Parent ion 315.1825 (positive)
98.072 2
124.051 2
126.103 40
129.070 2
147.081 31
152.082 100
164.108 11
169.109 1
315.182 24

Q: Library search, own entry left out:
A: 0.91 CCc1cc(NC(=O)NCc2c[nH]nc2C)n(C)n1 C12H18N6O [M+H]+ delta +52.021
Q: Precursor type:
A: [M+H]+
Q: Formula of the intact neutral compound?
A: C17H22N4O2
Q: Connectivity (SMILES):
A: CCn1ncc(C)c1NC(=O)NC1c2ccccc2CCC1O
Q: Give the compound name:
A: rac-3-(1-ethyl-4-methyl-1H-pyrazol-5-yl)-1-[(1R,2S)-2-hydroxy-1,2,3,4-tetrahydronaphthalen-1-yl]urea
Q: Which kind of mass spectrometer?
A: Bruker timsTOF Pro 2
Q: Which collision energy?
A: 20 eV
Q: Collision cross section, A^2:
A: 176.9
